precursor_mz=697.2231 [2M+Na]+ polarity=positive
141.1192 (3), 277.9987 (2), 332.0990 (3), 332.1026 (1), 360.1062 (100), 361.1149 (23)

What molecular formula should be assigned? C17H15N5O3. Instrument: Bruker timsTOF Pro 2. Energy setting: stepped 20/40/60 eV.
